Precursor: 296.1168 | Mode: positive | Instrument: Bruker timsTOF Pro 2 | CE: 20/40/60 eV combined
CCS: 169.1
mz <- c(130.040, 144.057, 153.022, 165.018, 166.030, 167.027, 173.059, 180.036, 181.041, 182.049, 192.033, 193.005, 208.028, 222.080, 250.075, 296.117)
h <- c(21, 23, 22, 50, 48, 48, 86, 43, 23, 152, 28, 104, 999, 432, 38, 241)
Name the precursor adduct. [M+H]+. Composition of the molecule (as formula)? C14H18ClN3O2. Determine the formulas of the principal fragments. 222.080 C11H13ClN3+; 208.028 C9H7ClN3O+; 182.049 C8H9ClN3+. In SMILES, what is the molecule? CCOC(CC)C(=O)Nc1nc2cc(Cl)ccc2n1C.
